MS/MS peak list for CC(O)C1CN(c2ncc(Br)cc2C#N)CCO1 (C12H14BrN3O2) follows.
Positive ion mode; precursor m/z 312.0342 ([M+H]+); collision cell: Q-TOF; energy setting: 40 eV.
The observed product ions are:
m/z,Intensität,Zuordnung
118.0532,24,
119.0481,5,
144.0560,43,C8H6N3+
145.0639,80,
155.9448,30,C5H3BrN+
156.0688,5,
170.0708,3,C10H8N3+
171.0781,7,
180.9404,32,C6H2BrN2+
182.9563,28,C6H4BrN2+
197.9664,8,C6H5BrN3+
207.9507,17,C7H3BrN3+
208.9726,4,C8H6BrN2+
209.9668,22,C7H5BrN3+
221.9665,7,C8H5BrN3+
223.9824,100,C8H7BrN3+
235.9824,8,C9H7BrN3+
237.9983,4,C9H9BrN3+
247.9819,5,C10H7BrN3+
249.9983,16,C10H9BrN3+
Ion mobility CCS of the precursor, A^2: 158.5
